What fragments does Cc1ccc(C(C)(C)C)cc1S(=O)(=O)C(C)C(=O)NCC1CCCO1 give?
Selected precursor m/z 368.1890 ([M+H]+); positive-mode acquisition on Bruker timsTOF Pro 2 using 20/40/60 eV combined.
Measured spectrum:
(368.1896,100) = C19H30NO4S+
(147.1171,28) = C11H15+
(85.0651,18) = C5H9O+
(175.1139,12)
(84.0574,11) = C5H8O+
(284.1318,11) = C14H22NO3S+
(119.0859,9)
(102.0917,7) = C5H12NO+
(132.0937,7) = C10H12+
(105.0703,6)
(350.1790,5) = C19H28NO3S+
(267.1057,5) = C14H19O3S+
(195.0841,5) = C11H15OS+
(203.1435,4)
(117.0702,4)
(211.0791,4) = C11H15O2S+
(91.0546,3) = C7H7+
(157.1099,3) = C8H15NO2+
(84.0814,2) = C5H10N+
(211.0426,2) = C10H11O3S+
CCS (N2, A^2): 191.8
